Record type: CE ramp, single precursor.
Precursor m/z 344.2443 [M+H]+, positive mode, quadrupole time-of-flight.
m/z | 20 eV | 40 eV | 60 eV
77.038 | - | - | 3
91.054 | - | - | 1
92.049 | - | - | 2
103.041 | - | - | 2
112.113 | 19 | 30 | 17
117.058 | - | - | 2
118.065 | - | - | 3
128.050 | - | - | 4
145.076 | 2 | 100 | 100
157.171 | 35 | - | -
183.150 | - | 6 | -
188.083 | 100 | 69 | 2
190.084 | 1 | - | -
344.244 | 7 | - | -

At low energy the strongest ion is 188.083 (C10H10N3O+), but at high energy 145.076 (C9H9N2+) outgrows it.
Fragments: 188.083 C10H10N3O+, 157.171 C9H21N2+, 145.076 C9H9N2+, 112.113 C7H14N+
Formula: C19H29N5O
Smiles: CN(C)CCC1CCN(C(=O)NCc2nc3ccccc3n2C)CC1
Name: 4-[2-(dimethylamino)ethyl]-N-[(1-methyl-1H-1,3-benzodiazol-2-yl)methyl]piperidine-1-carboxamide
